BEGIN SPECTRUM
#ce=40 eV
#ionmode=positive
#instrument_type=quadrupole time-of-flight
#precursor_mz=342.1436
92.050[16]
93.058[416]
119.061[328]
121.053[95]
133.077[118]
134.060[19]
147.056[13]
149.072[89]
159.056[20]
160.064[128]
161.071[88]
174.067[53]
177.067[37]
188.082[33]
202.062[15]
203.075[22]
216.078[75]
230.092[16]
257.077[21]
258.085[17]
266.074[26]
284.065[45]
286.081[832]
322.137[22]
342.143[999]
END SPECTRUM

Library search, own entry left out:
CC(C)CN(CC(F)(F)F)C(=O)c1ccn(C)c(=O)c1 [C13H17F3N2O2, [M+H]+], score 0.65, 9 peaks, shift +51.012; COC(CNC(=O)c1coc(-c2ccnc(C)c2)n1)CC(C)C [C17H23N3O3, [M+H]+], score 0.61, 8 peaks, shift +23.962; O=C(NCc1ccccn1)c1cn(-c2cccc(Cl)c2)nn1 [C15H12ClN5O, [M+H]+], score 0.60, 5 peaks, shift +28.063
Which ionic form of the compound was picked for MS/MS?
[M+H]+
State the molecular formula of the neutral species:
C16H18F3N3O2
Top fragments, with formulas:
286.081 C12H11F3N3O2+; 284.065 C12H9F3N3O2+; 216.078 C11H10N3O2+; 188.082 C10H10N3O+; 177.067 C9H9N2O2+; 161.071 C9H9N2O+; 93.058 C6H7N+
Characteristic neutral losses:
C4H8 (butene) to 286.081
Sum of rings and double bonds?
8
Structure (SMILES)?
CCCCN(CC(F)(F)F)C(=O)c1coc(-c2ccnc(C)c2)n1
